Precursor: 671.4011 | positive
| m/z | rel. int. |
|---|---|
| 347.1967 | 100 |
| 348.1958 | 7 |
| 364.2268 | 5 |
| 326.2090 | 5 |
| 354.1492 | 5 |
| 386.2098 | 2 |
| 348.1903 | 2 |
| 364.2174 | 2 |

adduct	[2M+Na]+
neutral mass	324.2049
formula	C17H28N2O4
precursor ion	C34H56N4NaO8+
instrument	Bruker timsTOF Pro 2
collision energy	20 eV
